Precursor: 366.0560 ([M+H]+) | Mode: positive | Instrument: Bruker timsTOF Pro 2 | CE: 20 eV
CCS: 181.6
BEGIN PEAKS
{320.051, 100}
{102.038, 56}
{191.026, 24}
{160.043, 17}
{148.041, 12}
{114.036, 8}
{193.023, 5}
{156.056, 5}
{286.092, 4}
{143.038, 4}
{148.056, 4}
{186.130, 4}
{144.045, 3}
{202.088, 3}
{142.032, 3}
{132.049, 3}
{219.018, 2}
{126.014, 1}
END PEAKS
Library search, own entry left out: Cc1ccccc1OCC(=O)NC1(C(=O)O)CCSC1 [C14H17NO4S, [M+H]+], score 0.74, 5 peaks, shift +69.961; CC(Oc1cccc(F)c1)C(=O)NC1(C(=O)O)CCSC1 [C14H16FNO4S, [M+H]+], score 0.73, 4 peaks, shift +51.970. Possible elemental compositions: C16H16NO5PS (+0.1 ppm), C17H16ClNO4S (-0.4 ppm), C18H11F4NOS (-2.8 ppm), C15H15N3O4S2 (-4.6 ppm), C12H22Cl2FNO2S2 (+9.4 ppm); 139 CHNOPSFCl formulas within 10 ppm. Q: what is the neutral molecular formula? C17H16ClNO4S. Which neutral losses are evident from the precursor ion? CH2O2 (formic acid (or H2O + CO)) to 320.051. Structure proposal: O=C(COc1ccc(Cl)c2ccccc12)NC1(C(=O)O)CCSC1.
